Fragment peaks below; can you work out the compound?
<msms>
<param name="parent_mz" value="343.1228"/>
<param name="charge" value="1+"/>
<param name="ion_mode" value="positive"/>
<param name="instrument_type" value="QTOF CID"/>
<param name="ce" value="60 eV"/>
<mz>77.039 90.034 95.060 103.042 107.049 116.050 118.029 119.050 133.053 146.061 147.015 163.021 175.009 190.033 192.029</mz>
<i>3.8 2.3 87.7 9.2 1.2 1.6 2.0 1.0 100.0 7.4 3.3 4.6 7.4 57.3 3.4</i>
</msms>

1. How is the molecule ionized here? [M+H]+
2. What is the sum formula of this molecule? C17H18N4O2S
3. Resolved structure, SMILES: COc1ccc(-c2ncc(C(=O)N(C)Cc3nccn3C)s2)cc1
